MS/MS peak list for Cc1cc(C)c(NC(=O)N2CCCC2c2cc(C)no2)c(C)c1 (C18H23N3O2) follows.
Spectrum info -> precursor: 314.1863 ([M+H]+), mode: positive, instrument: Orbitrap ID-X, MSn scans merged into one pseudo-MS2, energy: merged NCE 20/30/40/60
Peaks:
add_peak(112.0756, 999)(C6H10NO+) add_peak(136.0757, 673)(C8H10NO+) add_peak(70.0650, 646)(C4H8N+) add_peak(124.0756, 485)(C7H10NO+) add_peak(82.0287, 383)(C4H4NO+) add_peak(153.1022, 368)(C8H13N2O+) add_peak(96.0807, 298)(C6H10N+) add_peak(67.0542, 294) add_peak(108.0807, 284)(C7H10N+) add_peak(53.0386, 219)(C4H5+) add_peak(136.1121, 212)(C9H14N+) add_peak(81.0573, 194)(C5H7N+) add_peak(314.1868, 193)(C18H24N3O2+) add_peak(179.0816, 171)(C9H11N2O2+) add_peak(80.0495, 165)(C5H6N+) add_peak(43.0179, 148)
